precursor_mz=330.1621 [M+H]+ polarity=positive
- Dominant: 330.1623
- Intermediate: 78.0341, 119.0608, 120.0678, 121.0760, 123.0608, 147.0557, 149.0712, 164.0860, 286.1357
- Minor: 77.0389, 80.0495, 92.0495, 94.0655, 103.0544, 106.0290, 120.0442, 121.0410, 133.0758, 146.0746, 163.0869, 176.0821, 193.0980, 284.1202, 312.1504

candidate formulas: C13H23F4N3S (-0.2 ppm), C18H20FN3O2 (+2.6 ppm), C21H19N3O (+6.1 ppm), C11H17F2N9O (+7.3 ppm), C13H18F3N7 (-8.4 ppm); 42 CHNOPSFCl formulas within 10 ppm
formula: C18H20FN3O2
smiles: Cc1ccc(CNC(=O)c2ccc(N3CCOCC3)nc2)cc1F
instrument: Bruker timsTOF Pro 2
collision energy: 20/40/60 eV combined
ccs: 190.9
